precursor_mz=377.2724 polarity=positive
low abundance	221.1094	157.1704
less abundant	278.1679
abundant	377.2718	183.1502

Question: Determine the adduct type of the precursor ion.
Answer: [M+H]+
Question: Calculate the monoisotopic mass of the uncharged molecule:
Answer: 376.2638
Question: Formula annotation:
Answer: C21H33FN4O
Question: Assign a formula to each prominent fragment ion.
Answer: 278.1679 C15H21FN3O+, 183.1502 C10H19N2O+
Question: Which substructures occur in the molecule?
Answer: tertiary amine, aniline nitrogen, urea, benzene ring, piperidine, pyrrolidine, aryl fluoride
Question: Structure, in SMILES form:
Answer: CC1CCCCN1C(C)CNC(=O)NCC1CCN(c2ccc(F)cc2)C1
Question: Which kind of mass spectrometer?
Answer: Bruker timsTOF Pro 2
Question: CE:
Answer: 20 eV
Question: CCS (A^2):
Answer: 186.8
